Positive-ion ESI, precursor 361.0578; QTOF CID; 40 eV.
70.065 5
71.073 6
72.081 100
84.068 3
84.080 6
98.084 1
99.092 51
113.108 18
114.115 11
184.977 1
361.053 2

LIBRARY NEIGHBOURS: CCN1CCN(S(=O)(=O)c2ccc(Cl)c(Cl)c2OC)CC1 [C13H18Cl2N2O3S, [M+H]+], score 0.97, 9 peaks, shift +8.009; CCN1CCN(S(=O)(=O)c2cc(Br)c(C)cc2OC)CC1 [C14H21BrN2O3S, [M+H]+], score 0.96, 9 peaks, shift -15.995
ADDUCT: [M+H]+
FORMULA: C14H21BrN2O2S
SMILES: N1(S(=O)(=O)c2cc(C)c(C)cc2Br)CCN(CC)CC1
